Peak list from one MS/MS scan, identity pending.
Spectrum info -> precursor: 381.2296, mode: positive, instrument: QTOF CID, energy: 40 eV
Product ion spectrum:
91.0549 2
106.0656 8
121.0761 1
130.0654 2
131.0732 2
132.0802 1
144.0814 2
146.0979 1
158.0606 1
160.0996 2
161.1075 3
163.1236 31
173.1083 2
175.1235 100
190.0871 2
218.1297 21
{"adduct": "[M+H]+", "neutral_mass": "380.2212", "precursor_ion": "C22H29N4O2+", "fragments": "218.1297 C12H16N3O+, 175.1235 C11H15N2+, 163.1236 C10H15N2+, 106.0656 C7H8N+", "formula": "C22H28N4O2", "rdbe": "11", "groups": "methoxy, aniline nitrogen, urea, benzene ring, pyridine, pyrrolidine", "smiles": "C1CCCN1c1nc(C)ccc1CNC(=O)N1CC(OC)(c2ccccc2)C1"}
